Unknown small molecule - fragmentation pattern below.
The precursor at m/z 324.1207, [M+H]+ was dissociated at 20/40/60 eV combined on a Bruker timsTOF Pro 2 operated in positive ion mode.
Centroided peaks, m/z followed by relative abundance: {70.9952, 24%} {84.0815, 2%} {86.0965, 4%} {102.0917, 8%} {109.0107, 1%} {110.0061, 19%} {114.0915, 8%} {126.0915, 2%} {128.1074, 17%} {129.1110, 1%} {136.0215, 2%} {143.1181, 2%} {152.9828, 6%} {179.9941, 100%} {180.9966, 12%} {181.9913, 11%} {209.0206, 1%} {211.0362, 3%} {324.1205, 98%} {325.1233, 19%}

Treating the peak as [M+H]+ leaves a neutral of 324.1207 - 1.0073 = 323.1134 Da.
A 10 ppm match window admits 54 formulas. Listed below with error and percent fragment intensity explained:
C11H18FN3O7 +1.7 ppm, 67%
C9H20F3N3O4S +2.4 ppm, 61%
C15H21N3OS2 +2.5 ppm, 81%
C10H13F4N7O +5.1 ppm, 57%
m/z 110.0061 fits C5H4NS+ from C15H21N3OS2 but has no sub-formula in C11H18FN3O7.
C15H21N3OS2 is favoured by the fragmentation data (+2.5 ppm; RDBE 7).
Can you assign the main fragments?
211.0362 C9H11N2S2+, loss of C6H11NO
179.9941 C8H6NS2+, loss of C7H16N2O
128.1074 C7H14NO+, loss of C8H8N2S2
114.0915 C6H12NO+, loss of C9H10N2S2
110.0061 C5H4NS+, loss of C10H18N2OS
102.0917 C5H12NO+, loss of C10H10N2S2
86.0965 C5H12N+, loss of C10H10N2OS2
Compound: [(4-ethylmorpholin-2-yl)methyl]({[2-(thiophen-2-yl)-1,3-thiazol-4-yl]methyl})amine. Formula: C15H21N3OS2. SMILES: CCN1CCOC(CNCc2csc(-c3cccs3)n2)C1.
